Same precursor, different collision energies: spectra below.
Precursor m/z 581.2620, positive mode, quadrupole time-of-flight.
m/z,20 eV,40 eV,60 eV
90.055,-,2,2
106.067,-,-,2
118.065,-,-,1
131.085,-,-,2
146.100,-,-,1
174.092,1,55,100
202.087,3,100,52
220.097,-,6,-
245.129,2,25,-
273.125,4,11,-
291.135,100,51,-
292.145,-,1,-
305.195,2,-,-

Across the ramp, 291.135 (C15H19N2O4+) is the base peak at the low end and 174.092 (C11H12NO+) at the high end.
1. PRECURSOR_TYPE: [2M+H]+
2. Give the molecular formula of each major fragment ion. 291.135 C15H19N2O4+, 273.125 C15H17N2O3+, 245.129 C14H17N2O2+, 202.087 C12H12NO2+, 174.092 C11H12NO+
3. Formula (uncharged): C15H18N2O4
4. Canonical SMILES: CC(NC(=O)Cc1ccc(N2CCCC2=O)cc1)C(=O)O
